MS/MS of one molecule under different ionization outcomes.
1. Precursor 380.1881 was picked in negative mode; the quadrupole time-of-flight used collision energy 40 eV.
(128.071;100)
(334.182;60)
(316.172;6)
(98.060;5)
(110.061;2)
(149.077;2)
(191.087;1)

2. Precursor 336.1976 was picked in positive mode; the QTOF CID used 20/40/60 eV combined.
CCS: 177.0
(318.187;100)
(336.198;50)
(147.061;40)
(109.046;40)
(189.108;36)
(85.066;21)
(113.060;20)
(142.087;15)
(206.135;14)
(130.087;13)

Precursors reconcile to 335.1899 from 380.1881 as [M+HCOO]-; 335.1903 from 336.1976 as [M+H]+.
Q: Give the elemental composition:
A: C19H26FNO3
Q: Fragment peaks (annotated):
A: from the [M+H]+ precursor, 318.187 C19H25FNO2+; 189.108 C13H14F+; 147.061 C10H8F+; 109.046 C7H6F+; 85.066 C5H9O+
Q: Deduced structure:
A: O=C(NCC1(Cc2ccc(F)cc2)CCCC1O)C1CCOCC1
Q: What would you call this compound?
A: N-({1-[(4-fluorophenyl)methyl]-2-hydroxycyclopentyl}methyl)oxane-4-carboxamide
